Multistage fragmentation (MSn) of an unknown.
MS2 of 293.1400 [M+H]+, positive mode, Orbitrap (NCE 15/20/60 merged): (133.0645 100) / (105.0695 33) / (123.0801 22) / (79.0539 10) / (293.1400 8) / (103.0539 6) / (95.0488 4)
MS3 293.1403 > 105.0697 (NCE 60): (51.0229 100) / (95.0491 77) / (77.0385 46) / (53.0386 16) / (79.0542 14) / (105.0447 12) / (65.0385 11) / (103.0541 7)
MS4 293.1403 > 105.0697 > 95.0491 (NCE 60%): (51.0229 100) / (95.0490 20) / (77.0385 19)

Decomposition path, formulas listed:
C17H17N4O+ -(C9H8N4O)-> C8H9+
FORMULA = C17H16N4O
SMILES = N(C(=O)c1cc(C)cc(C)c1)c1ccccc1-c1ncn[nH]1
